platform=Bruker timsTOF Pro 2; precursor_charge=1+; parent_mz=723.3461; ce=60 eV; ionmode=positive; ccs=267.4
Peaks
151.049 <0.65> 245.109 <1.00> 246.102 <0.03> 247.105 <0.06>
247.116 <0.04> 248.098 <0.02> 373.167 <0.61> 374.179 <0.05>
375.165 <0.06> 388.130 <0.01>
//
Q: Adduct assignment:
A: [2M+Na]+
Q: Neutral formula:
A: C17H26N4O2S
Q: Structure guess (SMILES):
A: CC(=O)NCCNC(=O)N1CCCC(c2nc3c(s2)CCCC3)C1
